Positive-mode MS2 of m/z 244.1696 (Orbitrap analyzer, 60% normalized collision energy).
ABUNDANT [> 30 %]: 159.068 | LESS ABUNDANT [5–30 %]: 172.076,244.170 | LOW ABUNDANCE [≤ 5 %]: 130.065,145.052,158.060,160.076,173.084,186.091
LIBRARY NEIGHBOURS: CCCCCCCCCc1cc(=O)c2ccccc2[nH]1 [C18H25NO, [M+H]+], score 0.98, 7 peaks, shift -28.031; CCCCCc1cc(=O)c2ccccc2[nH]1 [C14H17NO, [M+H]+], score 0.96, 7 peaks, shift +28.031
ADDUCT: [M+H]+
NEUTRAL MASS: 243.1623
FORMULA: C16H21NO
FRAGMENTS: 173.084 C11H11NO+; 172.076 C11H10NO+; 159.068 C10H9NO+
NAME: 2-heptylquinolin-4(1H)-one
SMILES: CCCCCCCc1cc(=O)c2ccccc2[nH]1
REPORTED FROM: Ruta graveolens, Pseudomonas aeruginosa
